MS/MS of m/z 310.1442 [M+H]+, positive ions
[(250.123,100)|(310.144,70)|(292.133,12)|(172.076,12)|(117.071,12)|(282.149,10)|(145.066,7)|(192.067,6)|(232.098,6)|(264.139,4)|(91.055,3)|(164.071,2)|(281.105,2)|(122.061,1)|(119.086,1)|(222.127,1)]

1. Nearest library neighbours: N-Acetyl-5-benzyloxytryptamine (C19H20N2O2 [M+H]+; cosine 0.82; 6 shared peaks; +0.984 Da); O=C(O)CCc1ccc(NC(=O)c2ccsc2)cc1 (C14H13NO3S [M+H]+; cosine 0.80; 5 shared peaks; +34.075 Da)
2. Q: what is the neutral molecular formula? C19H19NO3
3. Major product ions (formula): 292.133 C19H18NO2+, 282.149 C18H20NO2+, 250.123 C17H16NO+, 172.076 C11H10NO+, 117.071 C9H9+
4. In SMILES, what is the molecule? O=C(O)CCc1ccc(NC(=O)C2(c3ccccc3)CC2)cc1
5. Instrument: Bruker timsTOF Pro 2
6. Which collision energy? 20 eV
7. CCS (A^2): 178.6
